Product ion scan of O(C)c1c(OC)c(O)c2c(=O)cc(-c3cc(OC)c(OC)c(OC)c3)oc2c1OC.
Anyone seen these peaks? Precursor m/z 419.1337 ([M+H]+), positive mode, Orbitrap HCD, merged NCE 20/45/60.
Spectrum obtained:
- large (> 30 %): 389.0870 [C19H17O9+], 419.1330 [C21H23O9+]
- medium (5–30 %): 169.0131, 178.0624 [C10H10O3+], 197.0080, 215.0186, 328.0578, 358.1045 [C19H18O7+], 371.0759 [C19H15O8+]
- small (≤ 5 %): 193.0858 [C11H13O3+], 346.0684, 359.0394
